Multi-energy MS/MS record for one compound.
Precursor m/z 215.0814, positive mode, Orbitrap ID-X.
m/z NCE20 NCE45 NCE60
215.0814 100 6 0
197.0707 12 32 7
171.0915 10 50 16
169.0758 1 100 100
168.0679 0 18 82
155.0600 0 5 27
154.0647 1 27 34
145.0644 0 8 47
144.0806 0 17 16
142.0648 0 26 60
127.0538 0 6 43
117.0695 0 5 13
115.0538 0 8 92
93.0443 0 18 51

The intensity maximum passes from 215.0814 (C12H11N2O2+) at low energy to 169.0758 (C11H9N2+) at high energy.
How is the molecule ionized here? [M+H]+. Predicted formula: C12H10N2O2. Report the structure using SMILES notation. Nc1c(C(=O)O)ccnc1-c1ccccc1. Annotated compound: 3-amino-2-phenylpyridine-4-carboxylic acid.
